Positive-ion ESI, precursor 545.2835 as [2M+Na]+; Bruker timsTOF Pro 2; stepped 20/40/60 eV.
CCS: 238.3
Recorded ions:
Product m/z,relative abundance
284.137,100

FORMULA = C14H19N3O2
